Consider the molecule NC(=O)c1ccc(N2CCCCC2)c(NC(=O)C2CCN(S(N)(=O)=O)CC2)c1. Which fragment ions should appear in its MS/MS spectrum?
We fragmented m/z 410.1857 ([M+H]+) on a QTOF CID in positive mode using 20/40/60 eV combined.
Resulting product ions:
strong (>30%): 410.187 [C18H28N5O4S+] 220.145 [C12H18N3O+]
medium (5-30%): 331.212 [C18H27N4O2+] 296.175 191.049 177.140 [C11H17N2+] 163.054 84.081 [C5H10N+]
weak (<5%): 393.161 [C18H25N4O4S+] 216.114 [C12H14N3O+] 203.120 98.097
CCS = 194.3
